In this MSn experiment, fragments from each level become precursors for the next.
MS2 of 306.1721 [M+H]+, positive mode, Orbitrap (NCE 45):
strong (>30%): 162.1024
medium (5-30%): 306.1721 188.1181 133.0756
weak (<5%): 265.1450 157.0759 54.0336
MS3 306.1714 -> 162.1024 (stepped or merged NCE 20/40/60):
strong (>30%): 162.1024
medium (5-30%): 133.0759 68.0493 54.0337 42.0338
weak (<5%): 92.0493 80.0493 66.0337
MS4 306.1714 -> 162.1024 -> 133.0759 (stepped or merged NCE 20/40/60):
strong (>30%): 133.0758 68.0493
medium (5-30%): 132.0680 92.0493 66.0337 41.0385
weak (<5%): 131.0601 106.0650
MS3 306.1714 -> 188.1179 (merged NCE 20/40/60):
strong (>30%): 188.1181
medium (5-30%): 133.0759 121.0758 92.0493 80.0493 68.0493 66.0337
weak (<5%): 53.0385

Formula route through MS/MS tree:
C18H20N5+ -(C9H8N2)-> C9H12N3+ -(CH3N)-> C8H9N2+
C18H20N5+ -(C7H6N2)-> C11H14N3+
Formula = C18H19N5
Smiles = c1ccc2ncn(C3CN(c4cc(C)nc(C5CC5)n4)C3)c2c1
